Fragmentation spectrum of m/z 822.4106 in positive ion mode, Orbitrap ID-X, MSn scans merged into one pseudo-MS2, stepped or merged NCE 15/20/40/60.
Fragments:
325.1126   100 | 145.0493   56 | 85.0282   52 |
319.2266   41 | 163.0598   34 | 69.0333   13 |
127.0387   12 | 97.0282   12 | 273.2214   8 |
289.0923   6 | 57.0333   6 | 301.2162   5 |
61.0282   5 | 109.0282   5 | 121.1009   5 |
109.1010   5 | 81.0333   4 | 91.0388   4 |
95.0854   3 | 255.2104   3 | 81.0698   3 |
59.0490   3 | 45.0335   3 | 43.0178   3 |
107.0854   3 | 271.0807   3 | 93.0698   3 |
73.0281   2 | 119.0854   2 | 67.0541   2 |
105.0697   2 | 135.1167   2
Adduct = [M+NH4]+
Formula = C38H60O18
Class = Prenol lipids
Name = Rebaudioside B
Smiles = C=C1CC23CCC4C(C)(C(=O)O)CCCC4(C)C2CCC1(OC1OC(CO)C(O)C(OC2OC(CO)C(O)C(O)C2O)C1OC1OC(CO)C(O)C(O)C1O)C3
Main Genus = Stevia
